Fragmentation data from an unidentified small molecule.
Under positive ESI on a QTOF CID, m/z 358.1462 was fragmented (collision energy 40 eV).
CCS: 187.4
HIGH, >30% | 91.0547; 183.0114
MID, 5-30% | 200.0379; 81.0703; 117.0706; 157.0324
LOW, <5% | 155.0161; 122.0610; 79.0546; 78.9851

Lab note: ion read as [M+H]+, so M = 358.1462 - 1.0073 = 357.1389 Da.
Mass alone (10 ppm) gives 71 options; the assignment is C20H23NO3S, error -2.6 ppm, RDBE 10.
Observed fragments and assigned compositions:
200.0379 C8H10NO3S+, loss of C12H14
183.0114 C8H7O3S+, loss of C12H17N
117.0706 C9H9+, loss of C11H15NO3S
91.0547 C7H7+, loss of C13H17NO3S
81.0703 C6H9+, loss of C14H15NO3S
Annotation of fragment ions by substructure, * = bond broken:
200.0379 *NC(=O)c1cccc(S(C)(=O)=O)c1
183.0114 *C(=O)c1cccc(S(C)(=O)=O)c1
81.0703 *CC1(*)CCCC1
We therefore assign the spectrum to C(NC(=O)c1cccc(S(C)(=O)=O)c1)C1(c2ccccc2)CCCC1, a compound of formula C20H23NO3S.
